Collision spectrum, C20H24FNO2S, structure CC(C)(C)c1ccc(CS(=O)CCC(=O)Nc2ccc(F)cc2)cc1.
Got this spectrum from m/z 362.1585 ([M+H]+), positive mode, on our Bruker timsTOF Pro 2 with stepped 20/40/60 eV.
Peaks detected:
MZ        I(rel)    annotation
91.054    41        C7H7+
105.070   115
112.056   40        C6H7FN+
117.070   216       C9H9+
119.086   157       C9H11+
132.094   288
147.117   999
166.067   451       C9H9FNO+
Collision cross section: 191.3
